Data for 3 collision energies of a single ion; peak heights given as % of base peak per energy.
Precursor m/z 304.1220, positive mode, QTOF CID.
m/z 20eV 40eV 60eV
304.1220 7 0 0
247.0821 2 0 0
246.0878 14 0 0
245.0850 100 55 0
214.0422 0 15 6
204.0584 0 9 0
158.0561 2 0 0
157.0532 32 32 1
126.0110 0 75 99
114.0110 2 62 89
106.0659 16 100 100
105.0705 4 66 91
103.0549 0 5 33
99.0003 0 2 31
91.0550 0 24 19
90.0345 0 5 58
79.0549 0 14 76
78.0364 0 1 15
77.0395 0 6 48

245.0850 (C14H14ClN2+) is most intense at low collision energy but is overtaken by 106.0659 (C7H8N+) at high collision energy.
Adduct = [M+H]+
Fragments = 245.0850 C14H14ClN2+, 214.0422 C13H9ClN+, 157.0532 C7H10ClN2+, 126.0110 C6H5ClN+, 114.0110 C5H5ClN+, 106.0659 C7H8N+, 105.0705 C8H9+, 103.0549 C8H7+
Formula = C16H18ClN3O
Smiles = CN(Cc1ncccc1Cl)C(CC(N)=O)c1ccccc1
Name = 3-{[(3-chloropyridin-2-yl)methyl](methyl)amino}-3-phenylpropanamide
